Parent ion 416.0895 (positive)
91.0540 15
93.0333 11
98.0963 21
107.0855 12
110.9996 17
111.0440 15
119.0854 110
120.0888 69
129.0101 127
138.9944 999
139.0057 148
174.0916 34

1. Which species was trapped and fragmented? [M+H]+
2. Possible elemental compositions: C21H18ClNO6 (-0.1 ppm), C14H24Cl2N3O5P (-2.0 ppm), C11H24ClFNO10P (+2.9 ppm); 112 CHNOPSFCl formulas within 5 ppm
3. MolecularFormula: C21H18ClNO6
4. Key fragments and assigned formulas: 174.0916 C11H12NO+; 138.9944 C7H4ClO+
5. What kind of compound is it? Benzoylindoles
6. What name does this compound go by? acemetacin
7. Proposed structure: COc1ccc2c(c1)c(CC(=O)OCC(=O)O)c(C)n2C(=O)c1ccc(Cl)cc1
8. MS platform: Orbitrap ID-X
9. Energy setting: 60% (normalized)
